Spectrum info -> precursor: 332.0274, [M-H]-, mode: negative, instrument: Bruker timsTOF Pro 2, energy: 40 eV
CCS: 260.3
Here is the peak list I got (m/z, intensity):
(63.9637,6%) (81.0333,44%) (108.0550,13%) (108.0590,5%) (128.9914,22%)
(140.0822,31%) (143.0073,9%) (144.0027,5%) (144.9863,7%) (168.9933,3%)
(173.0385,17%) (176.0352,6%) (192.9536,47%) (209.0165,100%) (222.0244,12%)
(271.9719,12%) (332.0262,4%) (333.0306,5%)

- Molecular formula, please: C12H13ClFN3O3S
- Structure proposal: COCCn1ccc(NS(=O)(=O)c2cc(F)ccc2Cl)n1
